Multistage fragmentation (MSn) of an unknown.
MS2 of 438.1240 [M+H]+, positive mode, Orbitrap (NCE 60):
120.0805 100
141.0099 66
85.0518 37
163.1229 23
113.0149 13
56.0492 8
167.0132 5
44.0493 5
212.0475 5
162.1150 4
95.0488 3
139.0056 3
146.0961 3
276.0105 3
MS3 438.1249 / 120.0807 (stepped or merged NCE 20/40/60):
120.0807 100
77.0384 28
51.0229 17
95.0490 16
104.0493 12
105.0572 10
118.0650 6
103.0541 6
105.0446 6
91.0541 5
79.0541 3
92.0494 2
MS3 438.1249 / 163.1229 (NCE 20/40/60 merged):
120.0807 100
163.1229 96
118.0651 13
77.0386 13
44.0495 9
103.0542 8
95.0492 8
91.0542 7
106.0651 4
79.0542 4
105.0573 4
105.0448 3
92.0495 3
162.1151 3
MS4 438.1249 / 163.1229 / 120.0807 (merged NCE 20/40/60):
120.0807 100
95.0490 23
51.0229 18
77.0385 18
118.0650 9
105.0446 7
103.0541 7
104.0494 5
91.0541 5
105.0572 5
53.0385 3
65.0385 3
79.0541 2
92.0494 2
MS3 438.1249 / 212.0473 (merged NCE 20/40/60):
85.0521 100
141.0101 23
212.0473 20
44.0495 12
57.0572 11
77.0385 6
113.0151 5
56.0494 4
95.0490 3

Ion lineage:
C20H25ClN3O4S+, minus C12H15ClN2O4S gives C8H10N+
C20H25ClN3O4S+, minus C10H10ClNO4S gives C10H15N2+, minus C2H5N gives C8H10N+
C20H25ClN3O4S+, minus C10H14N2O2S gives C10H11ClNO2+
- From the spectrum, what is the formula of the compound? C20H24ClN3O4S
- Propose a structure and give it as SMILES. O=C(COc1ccc(Cl)cc1)NCCS(=O)(=O)N1CCN(c2ccccc2)CC1
